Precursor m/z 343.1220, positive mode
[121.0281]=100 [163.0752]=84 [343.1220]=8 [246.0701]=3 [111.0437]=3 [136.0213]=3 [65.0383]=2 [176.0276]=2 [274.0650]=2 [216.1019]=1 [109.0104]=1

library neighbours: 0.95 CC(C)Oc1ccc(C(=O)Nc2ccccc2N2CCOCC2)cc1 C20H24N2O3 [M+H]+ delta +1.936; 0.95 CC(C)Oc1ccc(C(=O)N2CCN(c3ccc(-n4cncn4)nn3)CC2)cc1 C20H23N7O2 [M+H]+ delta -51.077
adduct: [M+H]+
formula: C17H18N4O2S
fragments: 163.0752 C10H11O2+, 121.0281 C7H5O2+
groups: amide; benzene ring; thiophene
smiles: n1nc(CNC(=O)c2ccc(OC(C)C)cc2)cn1-c1ccsc1
instrument: Orbitrap ID-X
collision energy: stepped or merged NCE 20/30/60
